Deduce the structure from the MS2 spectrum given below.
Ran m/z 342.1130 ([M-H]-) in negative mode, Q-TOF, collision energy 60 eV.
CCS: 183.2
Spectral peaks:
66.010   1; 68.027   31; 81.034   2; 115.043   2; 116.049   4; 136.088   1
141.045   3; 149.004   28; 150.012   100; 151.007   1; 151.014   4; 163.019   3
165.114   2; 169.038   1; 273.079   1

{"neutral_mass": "343.1200", "formula": "C17H18ClN5O", "groups": "amide, benzene ring, indole, piperidine, aryl chloride", "smiles": "O=C(c1[nH]c2ccccc2c1Cl)N1CCC(Cn2cncn2)CC1"}
